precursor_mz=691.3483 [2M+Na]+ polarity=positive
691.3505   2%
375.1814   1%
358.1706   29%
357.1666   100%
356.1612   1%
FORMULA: C20H22N4O
PRECURSOR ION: C40H44N8NaO2+
INSTRUMENT: Bruker timsTOF Pro 2
COLLISION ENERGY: 20/40/60 eV combined
CCS: 286.0
